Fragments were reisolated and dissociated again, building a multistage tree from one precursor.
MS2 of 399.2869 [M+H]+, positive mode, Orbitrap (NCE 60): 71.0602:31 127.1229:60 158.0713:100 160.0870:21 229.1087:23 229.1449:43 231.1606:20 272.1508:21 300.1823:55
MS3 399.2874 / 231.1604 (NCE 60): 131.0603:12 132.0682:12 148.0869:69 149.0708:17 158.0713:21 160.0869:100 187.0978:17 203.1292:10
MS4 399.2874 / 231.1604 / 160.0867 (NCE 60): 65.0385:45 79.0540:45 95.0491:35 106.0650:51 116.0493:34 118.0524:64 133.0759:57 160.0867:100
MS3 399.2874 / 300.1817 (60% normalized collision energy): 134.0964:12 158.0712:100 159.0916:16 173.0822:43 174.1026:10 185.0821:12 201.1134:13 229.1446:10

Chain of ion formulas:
C22H35N6O+, minus C9H16N2O gives C13H19N4+, minus C4H9N gives C9H10N3+
C22H35N6O+, minus C6H13N gives C16H22N5O+
Q: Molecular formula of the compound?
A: C22H34N6O
Q: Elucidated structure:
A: CCN(CC)c1nc(C(=O)N2CCN(CC(C)C)CC2)nc2nc(C)cc(C)c12
Q: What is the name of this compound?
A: N,N-DIETHYL-5,7-DIMETHYL-2-[4-(2-METHYLPROPYL)PIPERAZINE-1-CARBONYL]PYRIDO[2,3-D]PYRIMIDIN-4-AMINE
